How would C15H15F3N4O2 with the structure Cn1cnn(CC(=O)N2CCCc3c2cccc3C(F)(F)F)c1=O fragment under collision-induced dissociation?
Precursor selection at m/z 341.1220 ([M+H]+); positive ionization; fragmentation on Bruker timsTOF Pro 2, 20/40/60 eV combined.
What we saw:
strong (>30%): 341.1227 [C15H16F3N4O2+] 112.0512
medium (5-30%): 214.0846 [C11H11F3N+] 140.0462 [C5H6N3O2+]
weak (<5%): 202.0847 [C10H11F3N+] 174.0532 [C8H7F3N+]
